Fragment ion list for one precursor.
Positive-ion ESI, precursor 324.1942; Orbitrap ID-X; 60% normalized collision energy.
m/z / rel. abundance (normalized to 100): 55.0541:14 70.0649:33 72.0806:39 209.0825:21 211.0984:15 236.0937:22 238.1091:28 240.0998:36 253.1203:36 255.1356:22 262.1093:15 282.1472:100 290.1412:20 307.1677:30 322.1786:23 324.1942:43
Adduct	[M+H]+
Formula	C17H21N7
Groups	aniline nitrogen, nitrile, pyridine, pyrrolidine
Smiles	N#Cc1c(N2CCCC2)nc(N)c2c(N)nc(N3CCCC3)cc12
